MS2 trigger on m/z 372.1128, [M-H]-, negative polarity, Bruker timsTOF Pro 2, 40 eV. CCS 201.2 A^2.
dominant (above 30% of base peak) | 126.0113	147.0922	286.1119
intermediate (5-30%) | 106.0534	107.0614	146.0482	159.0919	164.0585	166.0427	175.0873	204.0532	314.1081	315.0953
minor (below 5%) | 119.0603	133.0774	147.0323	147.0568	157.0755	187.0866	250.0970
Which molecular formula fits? C19H20ClN3O3
Any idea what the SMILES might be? O=C(CO)Nc1cccc(NC2CCCN(c3ccccc3Cl)C2=O)c1
